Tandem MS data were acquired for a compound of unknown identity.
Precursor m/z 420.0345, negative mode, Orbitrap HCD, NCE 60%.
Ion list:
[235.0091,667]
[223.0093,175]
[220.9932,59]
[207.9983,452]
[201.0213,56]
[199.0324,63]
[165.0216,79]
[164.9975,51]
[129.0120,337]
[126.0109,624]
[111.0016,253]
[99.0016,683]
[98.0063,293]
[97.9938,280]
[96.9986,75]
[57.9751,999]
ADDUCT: [M-H]-
NEUTRAL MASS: 421.0419
PRECURSOR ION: C19H16Cl2N3O2S-
FRAGMENTS: 111.0016 C4H3N2S-; 99.0016 C3H3N2S-; 97.9938 C3H2N2S-; 57.9751 CNS-
FORMULA: C19H17Cl2N3O2S
RDBE: 12
GROUPS: amide; alcohol; thioether; benzene ring; imidazole; aryl chloride
SMILES: C(O)c1cnc(SCC(=O)Nc2cccc(Cl)c2)n1Cc1ccc(Cl)cc1
